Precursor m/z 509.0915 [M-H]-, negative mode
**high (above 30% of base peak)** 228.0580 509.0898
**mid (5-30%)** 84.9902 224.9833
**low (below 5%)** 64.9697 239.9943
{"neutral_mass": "510.0992", "candidate_formulas": "C24H22ClF3N2O3S (-0.8 ppm), C19H34Cl2FO4PS2 (-1.9 ppm), C11H27Cl2F3N8O3S2 (+2.2 ppm), C18H20FN8O5PS (-2.2 ppm); 300 CHNOPSFCl formulas within 5 ppm", "formula": "C24H22ClF3N2O3S", "smiles": "O=S(=O)(NCCCN1c2ccccc2CCc2ccc(Cl)cc21)c1ccc(OC(F)(F)F)cc1", "name": "RTC-5", "instrument": "Orbitrap ID-X", "collision_energy": "NCE 20/45/60 merged"}
